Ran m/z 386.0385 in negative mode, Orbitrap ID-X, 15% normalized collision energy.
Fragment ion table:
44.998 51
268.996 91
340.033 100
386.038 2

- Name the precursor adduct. [M+HCOO]-
- Formulas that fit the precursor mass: C14H13ClFN3O2S (+0.6 ppm), C7H12F4N3O6P (+0.9 ppm), C15H17ClNO2PS (-0.9 ppm); 54 CHNOPSFCl formulas within 5 ppm
- What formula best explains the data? C14H13ClFN3O2S
- What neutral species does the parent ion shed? CH2O2 (formic acid from the adduct) to 340.033
- Substructures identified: amide, benzene ring, thiazole, aryl fluoride, aryl chloride
- Deduced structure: CCNC(=O)c1nc(C(=O)NCc2ccc(F)c(Cl)c2)cs1
